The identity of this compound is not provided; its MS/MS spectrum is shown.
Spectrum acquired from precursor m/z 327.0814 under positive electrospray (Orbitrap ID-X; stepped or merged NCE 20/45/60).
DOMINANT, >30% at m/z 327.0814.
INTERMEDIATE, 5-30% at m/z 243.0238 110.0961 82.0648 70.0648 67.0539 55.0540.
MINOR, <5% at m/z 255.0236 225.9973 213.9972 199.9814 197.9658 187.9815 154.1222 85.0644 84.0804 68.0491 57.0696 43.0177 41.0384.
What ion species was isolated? [M+H]+
What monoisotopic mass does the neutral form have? 326.0742
Annotated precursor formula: C13H20BrN4O+
Determine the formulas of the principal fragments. 243.0238 C8H12BrN4+; 110.0961 C7H12N+; 84.0804 C5H10N+; 82.0648 C5H8N+; 70.0648 C4H8N+; 67.0539 C5H7+; 55.0540 C4H7+; 43.0177 C2H3O+
Which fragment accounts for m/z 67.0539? C5H7+
Elemental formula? C13H19BrN4O
Q: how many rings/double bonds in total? 6
Functional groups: tertiary amine, aniline nitrogen, pyrrolidine, pyrimidine, aryl bromide
Suggested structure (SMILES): C1CN(C2CCOCC2)CC1Nc1ncc(Br)cn1
